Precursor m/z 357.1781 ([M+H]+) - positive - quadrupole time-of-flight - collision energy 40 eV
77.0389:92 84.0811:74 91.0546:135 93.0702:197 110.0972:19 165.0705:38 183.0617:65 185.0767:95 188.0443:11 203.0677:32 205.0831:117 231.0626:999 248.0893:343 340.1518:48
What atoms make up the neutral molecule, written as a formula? C21H22F2N2O
Structure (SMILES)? Cc1cc(F)ccc1-c1ccc(C(=O)NC2CC3CCC(C2)N3)cc1F
